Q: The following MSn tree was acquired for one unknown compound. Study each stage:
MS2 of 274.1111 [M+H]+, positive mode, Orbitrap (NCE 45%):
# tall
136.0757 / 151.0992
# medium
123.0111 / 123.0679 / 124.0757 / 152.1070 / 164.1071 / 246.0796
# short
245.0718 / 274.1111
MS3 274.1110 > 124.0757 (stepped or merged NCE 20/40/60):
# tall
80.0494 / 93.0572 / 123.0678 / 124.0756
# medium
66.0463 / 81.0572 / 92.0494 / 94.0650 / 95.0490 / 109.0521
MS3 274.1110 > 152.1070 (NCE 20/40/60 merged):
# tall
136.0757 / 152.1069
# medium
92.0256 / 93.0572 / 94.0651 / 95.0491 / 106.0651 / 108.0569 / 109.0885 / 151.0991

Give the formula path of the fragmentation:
C12H20NO4S+ -(C5H10O3S)-> C7H10NO+
C12H20NO4S+ -(C3H6O3S)-> C9H14NO+
1. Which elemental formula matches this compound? C12H19NO4S
2. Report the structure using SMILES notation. CCN(CCCS(=O)(=O)O)c1cccc(OC)c1
